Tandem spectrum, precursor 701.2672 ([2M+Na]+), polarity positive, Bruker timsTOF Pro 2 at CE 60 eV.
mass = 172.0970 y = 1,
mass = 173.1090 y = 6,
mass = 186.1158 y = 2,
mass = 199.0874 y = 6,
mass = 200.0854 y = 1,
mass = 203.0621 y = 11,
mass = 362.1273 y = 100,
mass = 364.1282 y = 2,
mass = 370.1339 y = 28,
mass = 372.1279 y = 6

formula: C19H18FN3O2
smiles: CCOc1ccc(NC(=O)c2cc(C)n(-c3ccc(F)cc3)n2)cc1
